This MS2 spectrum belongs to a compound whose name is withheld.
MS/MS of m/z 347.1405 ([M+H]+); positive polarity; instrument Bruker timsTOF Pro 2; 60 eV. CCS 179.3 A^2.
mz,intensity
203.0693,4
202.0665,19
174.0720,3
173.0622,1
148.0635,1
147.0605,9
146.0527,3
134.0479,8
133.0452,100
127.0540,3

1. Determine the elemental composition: C18H19FN2O4
2. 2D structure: Cn1c(C(=O)N2CCOC(C)(C(=O)O)C2)ccc1-c1ccc(F)cc1
